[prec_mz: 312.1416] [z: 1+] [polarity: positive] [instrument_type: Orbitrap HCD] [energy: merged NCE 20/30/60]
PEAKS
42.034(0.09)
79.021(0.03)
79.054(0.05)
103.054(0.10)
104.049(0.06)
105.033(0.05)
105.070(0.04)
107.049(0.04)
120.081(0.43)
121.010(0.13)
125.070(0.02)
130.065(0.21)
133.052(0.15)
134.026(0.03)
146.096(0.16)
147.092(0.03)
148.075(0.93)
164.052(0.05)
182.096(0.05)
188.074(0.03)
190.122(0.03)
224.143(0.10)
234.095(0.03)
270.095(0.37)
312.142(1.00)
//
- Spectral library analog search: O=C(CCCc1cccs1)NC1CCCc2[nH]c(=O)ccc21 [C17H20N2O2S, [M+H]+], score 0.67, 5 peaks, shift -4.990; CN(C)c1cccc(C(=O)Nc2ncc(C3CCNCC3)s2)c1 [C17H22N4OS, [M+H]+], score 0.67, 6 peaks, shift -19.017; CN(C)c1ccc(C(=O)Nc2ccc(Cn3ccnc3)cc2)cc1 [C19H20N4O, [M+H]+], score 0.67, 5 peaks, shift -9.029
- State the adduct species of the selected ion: [M+H]+
- Which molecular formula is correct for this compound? C19H21NOS
- Write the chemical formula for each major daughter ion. 270.095 C16H16NOS+, 148.075 C9H10NO+, 146.096 C10H12N+, 133.052 C8H7NO+, 130.065 C9H8N+, 121.010 C7H5S+, 120.081 C8H10N+, 103.054 C8H7+
- Predicted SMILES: CC1SC(c2ccccc2)N(c2ccc(C(C)C)cc2)C1=O
